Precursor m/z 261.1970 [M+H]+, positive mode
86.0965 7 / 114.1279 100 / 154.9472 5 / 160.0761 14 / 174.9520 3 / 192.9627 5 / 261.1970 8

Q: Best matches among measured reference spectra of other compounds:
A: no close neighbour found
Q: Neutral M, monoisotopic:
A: 260.1889
Q: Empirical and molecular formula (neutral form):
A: C16H24N2O
Q: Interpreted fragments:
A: 160.0761 C10H10NO+; 114.1279 C7H16N+; 86.0965 C5H12N+
Q: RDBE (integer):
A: 6
Q: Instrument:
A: Orbitrap ID-X
Q: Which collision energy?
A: NCE 30%
